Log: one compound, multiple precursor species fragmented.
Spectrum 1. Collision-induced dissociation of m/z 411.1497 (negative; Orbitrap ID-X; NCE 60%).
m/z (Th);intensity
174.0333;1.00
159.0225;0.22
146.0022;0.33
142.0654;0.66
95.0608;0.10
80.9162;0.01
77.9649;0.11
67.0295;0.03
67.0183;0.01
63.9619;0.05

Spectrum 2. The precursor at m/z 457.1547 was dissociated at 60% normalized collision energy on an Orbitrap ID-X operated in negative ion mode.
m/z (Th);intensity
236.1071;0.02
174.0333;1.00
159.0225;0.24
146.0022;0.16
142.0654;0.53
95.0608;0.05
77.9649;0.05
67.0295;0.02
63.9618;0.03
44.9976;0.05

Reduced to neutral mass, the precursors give 412.1570 from 411.1497 as [M-H]-; 412.1565 from 457.1547 as [M+HCOO]-.
{"formula": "C21H24N4O3S", "fragments": "from the [M+HCOO]- precursor, 95.0608 C5H7N2-, 77.9649 NO2S-, 63.9618 O2S-", "smiles": "CCn1cnc(S(=O)(=O)N2CCC(C(=O)Nc3cccc4ccccc34)CC2)c1", "name": "1-[(1-ETHYL-1H-IMIDAZOL-4-YL)SULFONYL]-N-(NAPHTHALEN-1-YL)PIPERIDINE-4-CARBOXAMIDE"}
